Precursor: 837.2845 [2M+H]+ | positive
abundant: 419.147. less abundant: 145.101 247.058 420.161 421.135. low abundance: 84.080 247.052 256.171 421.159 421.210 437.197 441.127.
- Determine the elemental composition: C21H26N2O3S2
- Which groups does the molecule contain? amide, sulfonamide, benzene ring, piperidine, thiophene
- In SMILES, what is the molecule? O=C(Cc1ccc2c(c1)CCCC2)N1CCC(NS(=O)(=O)c2cccs2)CC1
- Which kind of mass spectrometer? Bruker timsTOF Pro 2
- Energy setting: stepped 20/40/60 eV
- CCS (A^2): 281.9
